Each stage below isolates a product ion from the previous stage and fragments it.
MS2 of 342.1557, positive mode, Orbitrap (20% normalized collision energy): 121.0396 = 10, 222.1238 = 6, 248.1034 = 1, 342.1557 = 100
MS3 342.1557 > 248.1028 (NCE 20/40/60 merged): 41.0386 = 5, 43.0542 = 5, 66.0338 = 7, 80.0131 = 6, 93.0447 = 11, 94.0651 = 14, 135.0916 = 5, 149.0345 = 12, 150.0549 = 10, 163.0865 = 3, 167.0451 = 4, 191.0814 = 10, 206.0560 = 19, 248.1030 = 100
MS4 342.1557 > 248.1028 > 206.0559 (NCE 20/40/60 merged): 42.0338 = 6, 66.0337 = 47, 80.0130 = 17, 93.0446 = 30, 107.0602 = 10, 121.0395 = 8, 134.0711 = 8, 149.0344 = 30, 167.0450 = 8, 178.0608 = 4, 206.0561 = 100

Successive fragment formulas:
C17H20N5O3+ -(C5H6N2)-> C12H14N3O3+ -(C3H6)-> C9H8N3O3+
ADDUCT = [M+H]+
FORMULA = C17H19N5O3
SMILES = O=C(Nc1cccnc1)c1cc2c(=O)n(C)c(=O)n(C)c2n1CCC
